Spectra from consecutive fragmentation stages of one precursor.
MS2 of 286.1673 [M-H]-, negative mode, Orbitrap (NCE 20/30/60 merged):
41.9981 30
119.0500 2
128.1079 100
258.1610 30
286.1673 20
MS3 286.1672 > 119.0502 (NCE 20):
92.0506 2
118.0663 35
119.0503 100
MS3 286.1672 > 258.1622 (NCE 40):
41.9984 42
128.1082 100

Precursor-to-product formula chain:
C15H20N5O- -(C7H13N5)-> C8H7O-
C15H20N5O- -(N2)-> C15H20N3O-
Q: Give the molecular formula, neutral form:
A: C15H21N5O
Q: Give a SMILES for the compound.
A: CCCC(C)CC(=O)NCc1ccc(-c2nn[nH]n2)cc1
